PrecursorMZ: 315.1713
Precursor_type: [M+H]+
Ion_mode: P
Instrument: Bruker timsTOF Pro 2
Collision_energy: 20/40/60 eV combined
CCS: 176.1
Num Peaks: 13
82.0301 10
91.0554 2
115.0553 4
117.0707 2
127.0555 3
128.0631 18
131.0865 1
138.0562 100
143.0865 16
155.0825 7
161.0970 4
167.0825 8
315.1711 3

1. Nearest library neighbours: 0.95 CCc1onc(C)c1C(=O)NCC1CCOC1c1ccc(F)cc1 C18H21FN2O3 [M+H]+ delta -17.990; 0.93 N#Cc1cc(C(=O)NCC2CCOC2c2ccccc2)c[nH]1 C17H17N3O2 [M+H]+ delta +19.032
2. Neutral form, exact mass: 314.1630
3. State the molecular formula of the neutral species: C18H22N2O3
4. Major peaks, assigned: 167.0825 C8H11N2O2+, 161.0970 C11H13O+, 155.0825 C7H11N2O2+, 143.0865 C11H11+, 138.0562 C7H8NO2+, 128.0631 C10H8+, 115.0553 C9H7+, 82.0301 C4H4NO+
5. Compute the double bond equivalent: 9
6. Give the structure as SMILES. CCc1onc(C)c1C(=O)NCC1CCOC1c1ccccc1
